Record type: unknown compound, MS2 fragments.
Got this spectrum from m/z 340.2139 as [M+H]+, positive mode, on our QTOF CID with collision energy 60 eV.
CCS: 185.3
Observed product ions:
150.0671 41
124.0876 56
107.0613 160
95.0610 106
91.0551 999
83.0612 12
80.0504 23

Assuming [M+H]+, subtracting the adduct gives 340.2139 - 1.0073 = 339.2066 Da for the neutral.
Of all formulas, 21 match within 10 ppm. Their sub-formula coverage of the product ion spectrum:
C16H26FN5O2 -1.3 ppm, 100%
C19H25N5O +2.1 ppm, 100%
C17H30N3O2P -2.8 ppm, 100%
C18H30ClN3O -3.3 ppm, 100%
Tie-break: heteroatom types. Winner C19H25N5O (+2.1 ppm, RDBE 10); runner-up C16H26FN5O2 needs more element kinds.
Peak-by-peak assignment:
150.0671 C7H8N3O+, loss of C12H18N2
124.0876 C6H10N3+, loss of C13H16N2O
107.0613 C6H7N2+, loss of C13H19N3O
95.0610 C5H7N2+, loss of C14H19N3O
91.0551 C7H7+, loss of C12H19N5O; benzyl/tropylium
Structural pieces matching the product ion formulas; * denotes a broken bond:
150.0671 *C(=O)NCc1ccnc(C)n1
124.0876 *NCc1ccnc(C)n1
107.0613 *Cc1ccnc(C)n1
95.0610 *c1ccnc(C)n1
In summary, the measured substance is n1c(CNC(=O)NC2CCN(Cc3ccccc3)CC2)ccnc1C, of composition C19H25N5O.
